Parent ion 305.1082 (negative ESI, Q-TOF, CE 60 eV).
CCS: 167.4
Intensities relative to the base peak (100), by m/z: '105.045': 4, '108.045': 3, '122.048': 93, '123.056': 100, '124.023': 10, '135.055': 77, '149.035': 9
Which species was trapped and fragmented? [M-H]-. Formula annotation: C14H18N4O2S. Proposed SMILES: Cc1cnc(C(C)CNC(=O)Nc2c[nH]c(=O)c(C)c2)s1.
